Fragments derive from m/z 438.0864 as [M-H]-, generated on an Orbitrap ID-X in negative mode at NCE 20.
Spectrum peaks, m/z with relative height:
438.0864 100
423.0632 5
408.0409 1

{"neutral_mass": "439.0935", "formula": "C22H18ClN3O5", "rdbe": "15", "groups": "amide; methoxy; benzene ring; pyridine; aryl chloride", "smiles": "c1cc(NC(=O)c2cc(OC)c(OC)c(OC)c2)cc(-c2nc3ncccc3o2)c1Cl"}
